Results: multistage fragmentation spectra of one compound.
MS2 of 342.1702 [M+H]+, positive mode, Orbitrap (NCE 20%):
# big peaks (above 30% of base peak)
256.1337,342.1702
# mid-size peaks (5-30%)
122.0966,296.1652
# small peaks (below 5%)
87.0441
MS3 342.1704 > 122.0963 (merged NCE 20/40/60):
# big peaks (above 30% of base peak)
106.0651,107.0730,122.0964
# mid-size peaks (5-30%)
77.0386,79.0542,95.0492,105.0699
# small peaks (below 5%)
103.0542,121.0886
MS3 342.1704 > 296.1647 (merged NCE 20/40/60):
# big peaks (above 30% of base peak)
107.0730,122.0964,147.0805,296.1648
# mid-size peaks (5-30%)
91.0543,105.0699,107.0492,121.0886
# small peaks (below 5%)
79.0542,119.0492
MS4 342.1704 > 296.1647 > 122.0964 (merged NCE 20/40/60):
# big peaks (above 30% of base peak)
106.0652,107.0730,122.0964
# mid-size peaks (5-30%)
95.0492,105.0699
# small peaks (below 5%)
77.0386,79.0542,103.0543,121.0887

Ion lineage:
C20H24NO4+ -(C12H12O4)-> C8H12N+
C20H24NO4+ -(CH2O2)-> C19H22NO2+ -(C11H10O2)-> C8H12N+
1. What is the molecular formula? C20H23NO4
2. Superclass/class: Benzenoids > Benzene and substituted derivatives > Phenoxyacetic acid derivatives
3. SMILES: N(C(=O)Cc1ccc(OC(C)(C)C(=O)O)cc1)c1cc(C)cc(C)c1
4. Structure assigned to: Efaproxiral
